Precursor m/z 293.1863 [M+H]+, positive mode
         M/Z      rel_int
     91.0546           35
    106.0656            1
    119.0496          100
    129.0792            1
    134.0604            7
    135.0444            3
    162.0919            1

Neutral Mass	292.1787
Formula	C16H24N2O3
Fragments	134.0604 C8H8NO+, 119.0496 C8H7O+, 91.0546 C7H7+
Diagnostic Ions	91.0546 = benzyl/tropylium
Smiles	OCC1CCC(CNC(=O)c2cccc(CN(C)C)c2)O1
Instrument	Bruker timsTOF Pro 2
Collision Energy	40 eV
Ccs	166.8
